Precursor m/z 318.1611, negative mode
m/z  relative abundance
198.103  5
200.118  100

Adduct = [M-H]-
Neutral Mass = 319.1685
Candidate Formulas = C20H21N3O (-0.3 ppm), C10H19F2N9O (+1.0 ppm), C12H25N5O3S (+1.8 ppm), C17H22FN3O2 (-3.8 ppm), C9H24ClF2N7O (-4.8 ppm); 11 CHNOPSFCl formulas within 5 ppm
Formula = C20H21N3O
Precursor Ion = C20H20N3O-
Smiles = O=C(Cc1ccccc1)N1CCC(c2nc3ccccc3[nH]2)CC1
Instrument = Orbitrap ID-X
Collision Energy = NCE 60
